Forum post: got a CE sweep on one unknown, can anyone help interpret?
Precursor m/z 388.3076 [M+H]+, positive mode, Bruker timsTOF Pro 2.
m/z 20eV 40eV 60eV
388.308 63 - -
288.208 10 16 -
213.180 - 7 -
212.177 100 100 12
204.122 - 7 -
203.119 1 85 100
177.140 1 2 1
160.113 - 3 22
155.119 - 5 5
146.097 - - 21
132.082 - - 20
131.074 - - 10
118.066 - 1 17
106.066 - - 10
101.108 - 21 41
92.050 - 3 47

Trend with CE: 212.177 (C11H22N3O+) dominant early, 203.119 (C12H15N2O+) dominant late.
Formula	C22H37N5O
Smiles	CC(C)C(CNC(=O)N1CCC(Cc2cccnc2)CC1)N1CCN(C)CC1
